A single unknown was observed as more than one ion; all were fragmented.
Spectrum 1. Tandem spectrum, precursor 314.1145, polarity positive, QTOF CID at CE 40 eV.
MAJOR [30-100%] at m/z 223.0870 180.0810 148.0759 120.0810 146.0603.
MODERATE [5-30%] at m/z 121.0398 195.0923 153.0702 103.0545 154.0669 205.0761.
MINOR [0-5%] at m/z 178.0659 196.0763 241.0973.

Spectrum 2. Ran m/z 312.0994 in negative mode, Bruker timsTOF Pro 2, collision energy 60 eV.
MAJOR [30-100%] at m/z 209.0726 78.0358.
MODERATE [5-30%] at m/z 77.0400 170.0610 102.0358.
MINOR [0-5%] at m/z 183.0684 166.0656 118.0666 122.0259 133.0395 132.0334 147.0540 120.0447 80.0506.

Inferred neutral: 313.1072 from 314.1145 as [M+H]+, 313.1067 from 312.0994 as [M-H]-
{"formula": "C16H15N3O4", "fragments": "from the [M+H]+ precursor, 223.0870 C14H11N2O+; 148.0759 C9H10NO+; 146.0603 C9H8NO+; 121.0398 C6H5N2O+; 120.0810 C8H10N+", "smiles": "CC(NC(=O)c1ccc(C(=O)O)nc1)(C(N)=O)c1ccccc1"}
